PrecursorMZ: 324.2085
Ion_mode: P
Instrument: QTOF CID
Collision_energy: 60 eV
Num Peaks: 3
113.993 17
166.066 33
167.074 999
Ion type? [M+H]+
Which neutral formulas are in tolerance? C10H26FN9S (-1.1 ppm), C20H25N3O (+4.5 ppm), C12H29N5O3S (+6.5 ppm), C15H25F4N3 (+8.5 ppm); 15 CHNOPSFCl formulas within 10 ppm
Q: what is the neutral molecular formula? C20H25N3O
Give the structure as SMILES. C1(NC(c2ccccc2)c2ccccn2)CCCCC1C(=O)NC
Which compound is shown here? N-methyl-2-{[phenyl(pyridin-2-yl)methyl]amino}cyclohexane-1-carboxamide
